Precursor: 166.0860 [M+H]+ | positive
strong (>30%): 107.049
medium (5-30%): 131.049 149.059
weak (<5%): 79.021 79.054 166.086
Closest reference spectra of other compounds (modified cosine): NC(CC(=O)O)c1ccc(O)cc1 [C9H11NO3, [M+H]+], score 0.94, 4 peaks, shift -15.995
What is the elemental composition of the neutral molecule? C9H11NO2
Propose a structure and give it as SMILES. NC(CC(=O)O)c1ccccc1
MS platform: Orbitrap ID-X
Energy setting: NCE 15
